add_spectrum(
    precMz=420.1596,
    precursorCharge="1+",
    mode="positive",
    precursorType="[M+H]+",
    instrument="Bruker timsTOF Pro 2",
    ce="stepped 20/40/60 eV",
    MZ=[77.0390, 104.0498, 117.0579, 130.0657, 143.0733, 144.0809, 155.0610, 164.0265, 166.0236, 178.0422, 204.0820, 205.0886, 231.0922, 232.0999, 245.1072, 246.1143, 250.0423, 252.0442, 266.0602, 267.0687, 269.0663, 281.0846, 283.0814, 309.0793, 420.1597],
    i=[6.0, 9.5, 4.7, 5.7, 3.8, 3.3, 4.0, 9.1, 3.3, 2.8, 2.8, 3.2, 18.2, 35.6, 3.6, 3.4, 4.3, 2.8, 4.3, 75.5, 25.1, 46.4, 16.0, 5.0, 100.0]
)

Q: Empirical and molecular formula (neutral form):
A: C23H22ClN5O
Q: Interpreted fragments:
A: 281.0846 C17H14ClN2+; 267.0687 C16H12ClN2+; 232.0999 C16H12N2+; 231.0922 C16H11N2+; 77.0390 C6H5+
Q: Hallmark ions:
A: 77.0390 = phenyl
Q: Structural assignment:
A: CC(C(=O)N(C)Cc1cn(-c2ccccc2)nc1-c1ccc(Cl)cc1)n1ccnc1
